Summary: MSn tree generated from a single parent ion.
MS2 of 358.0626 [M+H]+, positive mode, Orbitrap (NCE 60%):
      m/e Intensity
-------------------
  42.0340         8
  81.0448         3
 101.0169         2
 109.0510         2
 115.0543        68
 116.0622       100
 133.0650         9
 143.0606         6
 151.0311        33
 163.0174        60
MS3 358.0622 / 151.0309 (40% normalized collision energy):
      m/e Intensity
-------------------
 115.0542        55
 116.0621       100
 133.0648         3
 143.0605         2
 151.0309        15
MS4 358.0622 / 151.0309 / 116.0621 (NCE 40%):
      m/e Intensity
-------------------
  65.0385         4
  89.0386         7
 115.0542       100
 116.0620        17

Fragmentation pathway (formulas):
C14H17ClN3O4S+, minus C5H9N3O4S gives C9H8Cl+, minus Cl gives C9H8+
Which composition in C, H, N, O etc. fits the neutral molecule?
C14H16ClN3O4S
Candidate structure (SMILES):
Cn1cnc(S(=O)(=O)NCC(Cc2ccccc2Cl)C(=O)O)c1
